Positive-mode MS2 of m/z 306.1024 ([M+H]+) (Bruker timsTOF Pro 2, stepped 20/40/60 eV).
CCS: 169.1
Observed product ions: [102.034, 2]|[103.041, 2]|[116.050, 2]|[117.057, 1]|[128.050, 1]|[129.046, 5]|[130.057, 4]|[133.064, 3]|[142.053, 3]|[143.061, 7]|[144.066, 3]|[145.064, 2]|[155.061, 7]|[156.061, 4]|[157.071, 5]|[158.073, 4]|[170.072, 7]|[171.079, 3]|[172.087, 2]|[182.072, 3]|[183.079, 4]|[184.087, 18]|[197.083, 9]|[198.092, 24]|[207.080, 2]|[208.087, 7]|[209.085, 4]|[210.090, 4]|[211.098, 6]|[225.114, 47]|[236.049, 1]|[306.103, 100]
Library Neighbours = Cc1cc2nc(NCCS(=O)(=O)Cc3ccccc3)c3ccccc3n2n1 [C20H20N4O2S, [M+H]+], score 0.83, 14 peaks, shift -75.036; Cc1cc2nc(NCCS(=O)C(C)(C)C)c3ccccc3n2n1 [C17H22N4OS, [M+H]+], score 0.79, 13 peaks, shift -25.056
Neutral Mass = 305.0946
Candidate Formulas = C13H15N5O2S (+1.6 ppm), C12H17ClFN3O3 (+2.9 ppm), C10H19ClF3N3S (+3.6 ppm), C9H21ClFN3O3S (-8.2 ppm); 48 CHNOPSFCl formulas within 10 ppm
Formula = C13H15N5O2S
Rdbe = 9
Groups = sulfonamide, benzene ring, pyrazole, pyrimidine
Smiles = Cc1cc2nc(NCCS(N)(=O)=O)c3ccccc3n2n1
